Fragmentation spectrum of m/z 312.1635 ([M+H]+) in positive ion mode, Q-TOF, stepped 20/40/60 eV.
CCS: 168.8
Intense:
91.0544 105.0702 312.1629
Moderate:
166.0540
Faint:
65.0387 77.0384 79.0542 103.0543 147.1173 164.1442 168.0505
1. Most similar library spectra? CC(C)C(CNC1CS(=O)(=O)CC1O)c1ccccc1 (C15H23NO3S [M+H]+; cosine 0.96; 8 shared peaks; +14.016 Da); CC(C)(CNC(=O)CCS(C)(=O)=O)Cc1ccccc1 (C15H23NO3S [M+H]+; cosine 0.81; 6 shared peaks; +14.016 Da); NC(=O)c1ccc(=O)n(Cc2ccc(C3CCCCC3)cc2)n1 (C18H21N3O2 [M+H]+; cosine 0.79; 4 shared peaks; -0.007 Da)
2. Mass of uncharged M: 311.1555
3. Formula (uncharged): C16H25NO3S
4. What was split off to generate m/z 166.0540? C11H14
5. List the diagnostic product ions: 91.0544 = benzyl/tropylium; 77.0384 = phenyl
6. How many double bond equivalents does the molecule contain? 5
7. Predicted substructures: amide, sulfone, benzene ring
8. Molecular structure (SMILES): CCCS(=O)(=O)CC(=O)NCC(C)(C)Cc1ccccc1
